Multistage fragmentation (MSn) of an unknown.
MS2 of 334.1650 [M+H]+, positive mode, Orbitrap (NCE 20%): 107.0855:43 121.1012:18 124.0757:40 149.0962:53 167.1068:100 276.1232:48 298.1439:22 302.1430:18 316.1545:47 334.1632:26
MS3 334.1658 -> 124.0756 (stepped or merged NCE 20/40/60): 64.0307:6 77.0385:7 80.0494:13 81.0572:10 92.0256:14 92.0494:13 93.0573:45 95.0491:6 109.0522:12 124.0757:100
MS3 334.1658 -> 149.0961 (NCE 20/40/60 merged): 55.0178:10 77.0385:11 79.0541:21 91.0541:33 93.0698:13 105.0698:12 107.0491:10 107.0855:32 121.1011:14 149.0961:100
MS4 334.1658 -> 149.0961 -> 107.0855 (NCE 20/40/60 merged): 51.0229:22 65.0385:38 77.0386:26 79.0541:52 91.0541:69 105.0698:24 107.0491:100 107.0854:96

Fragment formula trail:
C18H24NO5+ -(C11H14O4)-> C7H10NO+
C18H24NO5+ -(C8H11NO4)-> C10H13O+ -(C2H2O)-> C8H11+
Formula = C18H23NO5
Class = Benzene and substituted derivatives / Anilides
Smiles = COc1ccc(NC(=O)C2CC(=O)OC23CCOC(C)(C)C3)cc1
